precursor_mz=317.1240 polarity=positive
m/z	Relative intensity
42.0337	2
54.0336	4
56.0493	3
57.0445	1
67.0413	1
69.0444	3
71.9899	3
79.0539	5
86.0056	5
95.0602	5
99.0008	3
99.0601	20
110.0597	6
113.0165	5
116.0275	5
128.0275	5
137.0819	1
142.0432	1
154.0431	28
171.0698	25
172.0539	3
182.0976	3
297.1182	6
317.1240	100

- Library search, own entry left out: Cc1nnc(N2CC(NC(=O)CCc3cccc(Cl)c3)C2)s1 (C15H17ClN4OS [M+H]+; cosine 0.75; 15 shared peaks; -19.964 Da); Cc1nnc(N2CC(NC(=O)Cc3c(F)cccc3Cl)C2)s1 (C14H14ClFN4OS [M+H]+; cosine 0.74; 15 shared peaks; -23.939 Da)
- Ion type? [M+H]+
- Neutral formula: C13H18F2N4OS
- Looking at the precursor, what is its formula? C13H19F2N4OS+
- Parent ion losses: FH (hydrogen fluoride) to 297.1182
- Give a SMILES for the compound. Cc1nnc(N2CC(NC(=O)C3CCC(F)(F)CC3)C2)s1
- Which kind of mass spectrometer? Orbitrap ID-X
- Which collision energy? stepped or merged NCE 20/45/60
